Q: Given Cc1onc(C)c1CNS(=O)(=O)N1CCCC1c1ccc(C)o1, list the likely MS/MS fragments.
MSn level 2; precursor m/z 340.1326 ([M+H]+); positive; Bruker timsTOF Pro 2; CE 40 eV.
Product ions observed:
mz,intensity,formula
189.0339,76,
150.0929,27,C9H12NO+
149.0389,76,
135.0816,21,C9H11O+
117.0706,10,C9H9+
110.0608,100,C6H8NO+
70.0658,41,C4H8N+
68.0500,50,C4H6N+
Ion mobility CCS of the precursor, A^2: 173.8
